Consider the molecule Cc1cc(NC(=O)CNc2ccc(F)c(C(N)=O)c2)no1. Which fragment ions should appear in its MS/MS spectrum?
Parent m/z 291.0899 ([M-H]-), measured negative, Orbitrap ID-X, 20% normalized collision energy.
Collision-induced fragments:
# S, over 30%
97.0402 [C4H5N2O-] / 248.0834 [C12H11FN3O2-] / 206.0726
# M, 5 to 30%
41.9981 [CNO-] / 291.0901 [C13H12FN4O3-] / 249.0784 [C11H10FN4O2-] / 190.0538
